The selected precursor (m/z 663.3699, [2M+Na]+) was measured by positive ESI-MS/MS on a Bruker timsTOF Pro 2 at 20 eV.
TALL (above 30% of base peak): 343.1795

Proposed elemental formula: C18H25FN2O2
